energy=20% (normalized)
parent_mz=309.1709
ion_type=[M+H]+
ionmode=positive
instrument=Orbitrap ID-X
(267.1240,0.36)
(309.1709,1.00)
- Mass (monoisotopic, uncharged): 308.1637
- Which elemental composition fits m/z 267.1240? C15H15N4O+
- Proposed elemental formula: C18H20N4O
- In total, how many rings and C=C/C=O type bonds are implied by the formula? 11
- Which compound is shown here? 2-[(3,5-DIMETHYLPHENYL)AMINO]-4-(PROPAN-2-YL)-3H,4H-PYRIDO[3,4-B]PYRAZIN-3-ONE
- Proposed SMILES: Cc1cc(C)cc(Nc2nc3ccncc3n(C(C)C)c2=O)c1
